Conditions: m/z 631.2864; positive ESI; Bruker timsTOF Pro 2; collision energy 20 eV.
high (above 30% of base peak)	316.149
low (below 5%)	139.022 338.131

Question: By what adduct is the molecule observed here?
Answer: [2M+H]+
Question: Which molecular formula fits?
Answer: C17H21N3OS
Question: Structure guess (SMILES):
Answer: c1cc(CN2CCN(C(=O)c3cc(C)sc3C)CC2)ccn1
